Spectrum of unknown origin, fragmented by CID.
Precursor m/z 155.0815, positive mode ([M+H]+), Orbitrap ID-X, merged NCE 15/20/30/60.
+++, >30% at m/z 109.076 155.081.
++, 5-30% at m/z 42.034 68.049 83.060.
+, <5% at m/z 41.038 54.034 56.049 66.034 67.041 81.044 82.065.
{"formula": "C7H10N2O2", "smiles": "CC(C(=O)O)n1nccc1C", "name": "2-(5-methyl-1H-pyrazol-1-yl)propanoic acid"}
